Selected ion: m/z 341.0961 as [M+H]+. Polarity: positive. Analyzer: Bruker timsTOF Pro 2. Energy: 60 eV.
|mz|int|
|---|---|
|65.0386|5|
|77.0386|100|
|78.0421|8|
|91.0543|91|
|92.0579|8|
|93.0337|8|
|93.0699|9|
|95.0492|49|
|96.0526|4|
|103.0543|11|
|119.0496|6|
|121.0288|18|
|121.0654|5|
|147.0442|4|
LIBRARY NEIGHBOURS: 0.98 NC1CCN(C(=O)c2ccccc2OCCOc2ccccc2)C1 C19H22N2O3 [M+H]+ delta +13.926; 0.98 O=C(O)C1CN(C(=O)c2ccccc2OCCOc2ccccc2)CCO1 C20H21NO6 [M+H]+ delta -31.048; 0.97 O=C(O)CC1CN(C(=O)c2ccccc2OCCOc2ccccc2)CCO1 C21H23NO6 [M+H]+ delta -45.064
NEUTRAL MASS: 340.0882
FORMULA: C18H16N2O3S
FRAGMENTS: 121.0288 C7H5O2+, 103.0543 C8H7+, 95.0492 C6H7O+, 91.0543 C7H7+, 77.0386 C6H5+
DIAGNOSTIC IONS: 77.0386 = phenyl
SMILES: O=C(Nc1nccs1)c1ccccc1OCCOc1ccccc1
